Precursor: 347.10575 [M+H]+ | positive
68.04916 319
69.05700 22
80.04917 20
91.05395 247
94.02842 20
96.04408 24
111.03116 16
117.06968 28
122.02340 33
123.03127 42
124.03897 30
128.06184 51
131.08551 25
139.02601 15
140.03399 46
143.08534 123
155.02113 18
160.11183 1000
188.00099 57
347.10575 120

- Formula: C17H18N2O4S
- For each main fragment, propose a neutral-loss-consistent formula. 188.00099 C6H6NO4S+; 160.11183 C11H14N+; 143.08534 C11H11+; 128.06184 C10H8+; 123.03127 C6H5NO2+; 122.02340 C6H4NO2+; 91.05395 C7H7+; 68.04916 C4H6N+
- Class-specific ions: 91.05395 = benzyl/tropylium
- Sum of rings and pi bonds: 10
- Output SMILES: O=C(O)c1cncc(S(=O)(=O)N2CCC(Cc3ccccc3)C2)c1
- Which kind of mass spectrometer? Orbitrap ID-X
- Energy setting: merged NCE 20/30/60
